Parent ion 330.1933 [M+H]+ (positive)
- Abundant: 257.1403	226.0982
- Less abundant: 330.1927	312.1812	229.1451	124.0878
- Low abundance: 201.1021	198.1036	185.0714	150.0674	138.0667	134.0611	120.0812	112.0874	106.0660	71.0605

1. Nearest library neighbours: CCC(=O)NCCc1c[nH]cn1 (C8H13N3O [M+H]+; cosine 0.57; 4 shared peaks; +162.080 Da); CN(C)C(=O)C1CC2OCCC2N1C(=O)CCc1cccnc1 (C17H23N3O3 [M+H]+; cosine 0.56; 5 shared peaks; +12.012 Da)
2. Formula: C17H23N5O2
3. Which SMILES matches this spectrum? CC(=O)N(C)Cc1ccccc1NCC(=O)Nc1cc(C)nn1C
4. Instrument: Bruker timsTOF Pro 2
5. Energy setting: 20 eV
6. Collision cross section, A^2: 179.5
